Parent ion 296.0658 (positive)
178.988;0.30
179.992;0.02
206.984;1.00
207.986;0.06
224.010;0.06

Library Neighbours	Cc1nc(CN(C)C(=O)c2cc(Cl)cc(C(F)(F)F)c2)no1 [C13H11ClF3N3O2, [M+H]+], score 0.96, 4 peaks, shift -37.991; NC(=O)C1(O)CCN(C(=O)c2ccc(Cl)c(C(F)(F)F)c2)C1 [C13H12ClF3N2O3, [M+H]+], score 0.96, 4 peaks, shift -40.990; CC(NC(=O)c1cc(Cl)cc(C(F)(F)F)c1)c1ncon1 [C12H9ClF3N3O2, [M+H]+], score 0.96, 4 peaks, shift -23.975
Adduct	[M+H]+
Neutral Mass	295.0587
Formula	C12H13ClF3NO2
Precursor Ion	C12H14ClF3NO2+
Rdbe	5
Groups	amide, alcohol, benzene ring, trifluoromethyl, aryl chloride
Smiles	CC(CCO)NC(=O)c1cc(Cl)cc(C(F)(F)F)c1
Instrument	Bruker timsTOF Pro 2
Collision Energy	40 eV
Ccs	165.0
